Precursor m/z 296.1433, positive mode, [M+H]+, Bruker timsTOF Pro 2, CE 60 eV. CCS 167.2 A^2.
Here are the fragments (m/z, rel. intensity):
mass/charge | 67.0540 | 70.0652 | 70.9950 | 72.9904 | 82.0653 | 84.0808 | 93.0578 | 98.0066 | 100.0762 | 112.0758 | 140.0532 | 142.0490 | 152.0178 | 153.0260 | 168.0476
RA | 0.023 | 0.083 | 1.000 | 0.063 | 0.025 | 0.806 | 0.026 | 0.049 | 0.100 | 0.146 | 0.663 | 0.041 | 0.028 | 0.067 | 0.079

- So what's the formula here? C14H21N3O2S
- What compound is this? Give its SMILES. C(=O)(Cc1csc(C(C)C)n1)N1CCCC(C(N)=O)C1
